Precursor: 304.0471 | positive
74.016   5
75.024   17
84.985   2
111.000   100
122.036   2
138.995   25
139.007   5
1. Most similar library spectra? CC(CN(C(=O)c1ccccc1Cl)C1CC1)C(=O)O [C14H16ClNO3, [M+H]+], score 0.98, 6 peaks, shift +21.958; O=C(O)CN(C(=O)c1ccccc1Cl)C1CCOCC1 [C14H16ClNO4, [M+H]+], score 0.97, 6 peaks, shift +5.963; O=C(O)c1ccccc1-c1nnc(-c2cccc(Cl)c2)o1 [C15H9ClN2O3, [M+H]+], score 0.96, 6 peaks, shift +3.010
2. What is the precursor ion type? [M+H]+
3. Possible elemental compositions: C9H19Cl2N3S2 (+0.3 ppm), C10H14ClF3NO2P (-1.5 ppm), C12H9ClF3N3O (+4.0 ppm), C15H8ClF2N3 (+7.7 ppm); 56 CHNOPSFCl formulas within 10 ppm
4. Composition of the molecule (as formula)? C12H9ClF3N3O
5. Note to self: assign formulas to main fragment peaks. 138.995 C7H4ClO+
6. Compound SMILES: O=C(Nc1ccn(CC(F)(F)F)n1)c1ccc(Cl)cc1
7. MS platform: Bruker timsTOF Pro 2
8. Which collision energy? 60 eV
